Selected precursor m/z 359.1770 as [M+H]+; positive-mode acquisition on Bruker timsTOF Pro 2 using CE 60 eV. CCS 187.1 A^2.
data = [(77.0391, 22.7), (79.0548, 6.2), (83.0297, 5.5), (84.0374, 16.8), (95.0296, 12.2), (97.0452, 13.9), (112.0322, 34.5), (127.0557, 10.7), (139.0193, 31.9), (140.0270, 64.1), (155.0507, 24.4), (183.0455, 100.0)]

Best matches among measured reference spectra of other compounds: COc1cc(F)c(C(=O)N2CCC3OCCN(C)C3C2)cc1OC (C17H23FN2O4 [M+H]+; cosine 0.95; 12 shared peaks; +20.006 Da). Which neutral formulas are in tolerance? C20H23FN2O3 (+1.3 ppm), C15H32ClFN2S2 (+5.0 ppm), C10H27ClN8O2S (+8.7 ppm); 65 CHNOPSFCl formulas within 10 ppm. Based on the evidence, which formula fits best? C20H23FN2O3. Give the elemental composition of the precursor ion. C20H24FN2O3+. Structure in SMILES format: COc1cc(F)c(C(=O)NCC2Cc3ccccc3N(C)C2)cc1OC.
